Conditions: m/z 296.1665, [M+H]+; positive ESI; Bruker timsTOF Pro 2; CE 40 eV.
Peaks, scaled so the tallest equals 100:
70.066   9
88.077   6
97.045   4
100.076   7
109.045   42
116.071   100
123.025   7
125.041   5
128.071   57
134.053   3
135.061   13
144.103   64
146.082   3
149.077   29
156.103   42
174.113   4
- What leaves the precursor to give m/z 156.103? C8H9FO
- Key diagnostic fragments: 109.045 = fluorobenzyl
- From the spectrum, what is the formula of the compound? C16H22FNO3
- Sum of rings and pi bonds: 6
- Which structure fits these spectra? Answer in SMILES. CCOC(=O)CN(C)C1CCOC(c2ccc(F)cc2)C1
